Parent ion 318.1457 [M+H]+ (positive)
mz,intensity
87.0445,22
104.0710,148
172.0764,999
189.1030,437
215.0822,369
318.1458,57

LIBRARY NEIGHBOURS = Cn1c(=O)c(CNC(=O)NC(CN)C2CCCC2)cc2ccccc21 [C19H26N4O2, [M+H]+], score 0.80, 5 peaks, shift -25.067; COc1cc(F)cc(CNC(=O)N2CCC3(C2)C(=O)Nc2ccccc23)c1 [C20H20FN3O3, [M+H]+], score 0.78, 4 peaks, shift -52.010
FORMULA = C16H19N3O4
PRECURSOR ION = C16H20N3O4+
FRAGMENTS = 215.0822 C12H11N2O2+; 189.1030 C11H13N2O+; 172.0764 C11H10NO+; 104.0710 C4H10NO2+
GROUPS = carboxylic acid; urea; benzene ring; pyridine
SMILES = Cn1c(=O)c(CNC(=O)NCCCC(=O)O)cc2ccccc21
NAME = 4-({[(1-methyl-2-oxo-1,2-dihydroquinolin-3-yl)methyl]carbamoyl}amino)butanoic acid
INSTRUMENT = Bruker timsTOF Pro 2
COLLISION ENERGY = 20 eV
CCS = 173.2
